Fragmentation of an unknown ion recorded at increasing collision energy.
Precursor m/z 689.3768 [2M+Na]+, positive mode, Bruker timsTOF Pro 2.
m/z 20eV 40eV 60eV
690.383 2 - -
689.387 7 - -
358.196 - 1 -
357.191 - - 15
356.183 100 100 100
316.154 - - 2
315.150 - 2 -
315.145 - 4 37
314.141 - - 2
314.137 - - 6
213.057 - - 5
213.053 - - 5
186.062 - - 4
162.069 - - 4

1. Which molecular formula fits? C19H27NO4
2. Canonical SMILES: C=CCOc1ccc(C(=O)N2CCCC(COC)CC2)cc1OC
